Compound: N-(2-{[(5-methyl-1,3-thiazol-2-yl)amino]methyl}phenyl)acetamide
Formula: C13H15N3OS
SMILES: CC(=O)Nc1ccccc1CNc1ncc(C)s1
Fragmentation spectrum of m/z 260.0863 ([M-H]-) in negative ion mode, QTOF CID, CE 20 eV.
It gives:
	79.0292   3
	112.0091   43 C4H4N2S-
	113.0184   86 C4H5N2S-
	155.0282   32
	184.0869   100
	188.0846   3
	188.0873   4
	218.0759   16 C11H12N3S-
	226.0977   4
